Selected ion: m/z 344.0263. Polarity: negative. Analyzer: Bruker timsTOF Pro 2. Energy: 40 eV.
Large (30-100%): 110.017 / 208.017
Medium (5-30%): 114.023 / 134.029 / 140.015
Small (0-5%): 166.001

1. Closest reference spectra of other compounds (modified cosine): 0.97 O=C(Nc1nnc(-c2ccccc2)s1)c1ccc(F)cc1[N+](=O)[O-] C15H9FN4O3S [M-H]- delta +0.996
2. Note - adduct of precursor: [M-H]-
3. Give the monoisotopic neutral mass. 345.0332
4. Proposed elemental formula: C14H8FN5O3S
5. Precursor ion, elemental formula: C14H7FN5O3S-
6. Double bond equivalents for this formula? 13
7. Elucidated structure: O=C(Nc1nnc(-c2ccccn2)s1)c1ccc(F)cc1[N+](=O)[O-]
